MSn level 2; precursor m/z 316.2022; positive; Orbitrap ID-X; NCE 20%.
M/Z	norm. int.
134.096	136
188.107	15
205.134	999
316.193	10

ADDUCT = [M+H]+
FORMULA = C18H25N3O2
NAME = 1-CYCLOPENTYL-3-[1-(3,4-DIMETHYLPHENYL)-2-OXOPYRROLIDIN-3-YL]UREA
SMILES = C1CC(NC(=O)NC2CCCC2)C(=O)N1c1ccc(C)c(C)c1
